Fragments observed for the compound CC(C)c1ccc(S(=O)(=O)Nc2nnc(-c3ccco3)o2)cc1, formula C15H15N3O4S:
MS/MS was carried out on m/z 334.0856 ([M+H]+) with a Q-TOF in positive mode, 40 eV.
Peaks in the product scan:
over 30%: [91.0547 [C7H7+],119.0861 [C9H11+]]
5 to 30%: [103.0546 [C8H7+],117.0707 [C9H9+],147.0926]
up to 5%: [77.0389 [C6H5+],79.0545 [C6H7+],93.0703,104.0622 [C8H8+],115.0553,151.0384]
CCS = 179.1
